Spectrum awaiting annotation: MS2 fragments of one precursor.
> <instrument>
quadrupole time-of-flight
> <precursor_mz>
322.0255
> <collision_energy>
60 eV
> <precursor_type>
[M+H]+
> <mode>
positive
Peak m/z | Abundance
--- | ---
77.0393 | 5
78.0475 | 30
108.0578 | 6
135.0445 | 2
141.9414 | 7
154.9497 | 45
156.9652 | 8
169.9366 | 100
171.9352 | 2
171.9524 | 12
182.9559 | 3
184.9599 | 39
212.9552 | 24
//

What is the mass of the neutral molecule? 321.0176. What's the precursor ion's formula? C12H15BrF2NO2+. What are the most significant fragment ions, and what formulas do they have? 212.9552 C8H6BrO2+, 184.9599 C7H6BrO+, 171.9524 C6H5BrO+, 169.9366 C6H3BrO+, 156.9652 C6H6Br+, 141.9414 C5H3Br+. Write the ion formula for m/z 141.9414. C5H3Br+. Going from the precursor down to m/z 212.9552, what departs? C4H9F2N. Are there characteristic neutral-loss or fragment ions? 135.0445 = methylenedioxybenzyl or methoxybenzoyl. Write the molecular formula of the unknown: C12H14BrF2NO2. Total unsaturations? 5. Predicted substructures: amide, methoxy, benzene ring, aryl bromide. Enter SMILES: COc1ccc(Br)c(C(=O)NCCC(C)(F)F)c1.
